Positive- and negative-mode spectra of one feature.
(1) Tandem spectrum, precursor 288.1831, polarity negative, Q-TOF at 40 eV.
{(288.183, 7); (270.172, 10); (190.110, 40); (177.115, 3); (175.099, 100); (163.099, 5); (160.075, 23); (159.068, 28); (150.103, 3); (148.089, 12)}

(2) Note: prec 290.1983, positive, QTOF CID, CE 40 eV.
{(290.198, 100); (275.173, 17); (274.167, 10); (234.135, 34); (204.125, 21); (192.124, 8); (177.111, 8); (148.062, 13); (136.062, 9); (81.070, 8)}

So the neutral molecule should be 289.1904 from 288.1831 as [M-H]-, 289.1910 from 290.1983 as [M+H]+.
Question: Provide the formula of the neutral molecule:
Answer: C15H23N5O
Question: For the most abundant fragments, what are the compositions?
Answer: from the [M+H]+ precursor, 275.173 C14H21N5O+, 274.167 C14H20N5O+, 234.135 C11H16N5O+, 204.125 C10H14N5+, 148.062 C6H6N5+
Question: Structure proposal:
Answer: CC(C)(C)c1nnc2ccc(NCC3CCC(O)C3)nn12
Question: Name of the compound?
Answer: 3-[({3-tert-butyl-[1,2,4]triazolo[4,3-b]pyridazin-6-yl}amino)methyl]cyclopentan-1-ol
